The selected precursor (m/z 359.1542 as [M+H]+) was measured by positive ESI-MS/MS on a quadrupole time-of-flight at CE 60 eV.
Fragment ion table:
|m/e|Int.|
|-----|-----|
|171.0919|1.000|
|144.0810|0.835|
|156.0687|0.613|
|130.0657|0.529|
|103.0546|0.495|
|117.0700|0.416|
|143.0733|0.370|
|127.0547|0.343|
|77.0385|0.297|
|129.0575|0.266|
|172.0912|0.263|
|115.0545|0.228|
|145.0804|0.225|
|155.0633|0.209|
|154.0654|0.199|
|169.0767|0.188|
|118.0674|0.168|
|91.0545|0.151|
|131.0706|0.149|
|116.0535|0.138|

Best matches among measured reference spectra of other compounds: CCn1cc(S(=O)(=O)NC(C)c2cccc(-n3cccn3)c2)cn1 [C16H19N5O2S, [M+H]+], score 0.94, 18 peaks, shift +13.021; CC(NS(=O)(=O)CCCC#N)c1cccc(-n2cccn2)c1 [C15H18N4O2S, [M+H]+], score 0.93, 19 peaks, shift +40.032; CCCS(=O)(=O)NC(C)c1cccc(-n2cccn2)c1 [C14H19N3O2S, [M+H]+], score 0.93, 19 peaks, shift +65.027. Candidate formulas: C18H22N4O2S (+1.6 ppm), C10H26N6O4S2 (+3.4 ppm), C11H22F3N6O2P (-6.9 ppm), C11H27N4O5PS (+8.2 ppm); 78 CHNOPSFCl formulas within 10 ppm. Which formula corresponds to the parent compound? C18H22N4O2S. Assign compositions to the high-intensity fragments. 171.0919 C11H11N2+; 169.0767 C11H9N2+; 156.0687 C10H8N2+; 155.0633 C7H11N2S+; 154.0654 C11H8N+; 118.0674 C5H12NS+; 103.0546 C8H7+; 77.0385 C6H5+. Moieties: nitrile; sulfonamide; benzene ring; pyrazole. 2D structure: CC(NS(=O)(=O)CC1(C#N)CCCC1)c1cccc(-n2cccn2)c1. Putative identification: 1-(1-cyanocyclopentyl)-N-{1-[3-(1H-pyrazol-1-yl)phenyl]ethyl}methanesulfonamide.
